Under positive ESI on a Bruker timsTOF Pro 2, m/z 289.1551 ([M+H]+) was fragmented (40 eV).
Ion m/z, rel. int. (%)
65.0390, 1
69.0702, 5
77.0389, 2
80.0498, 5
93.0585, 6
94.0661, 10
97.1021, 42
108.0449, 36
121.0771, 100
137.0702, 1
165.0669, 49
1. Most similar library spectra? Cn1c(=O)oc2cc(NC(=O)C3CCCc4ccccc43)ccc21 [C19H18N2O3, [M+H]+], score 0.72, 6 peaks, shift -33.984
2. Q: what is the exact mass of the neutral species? 288.1474
3. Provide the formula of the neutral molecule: C16H20N2O3
4. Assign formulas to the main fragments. 165.0669 C8H9N2O2+; 121.0771 C7H9N2+; 97.1021 C7H13+
5. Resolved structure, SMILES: Cn1c(=O)oc2cc(NC(=O)C3CCCCCC3)ccc21
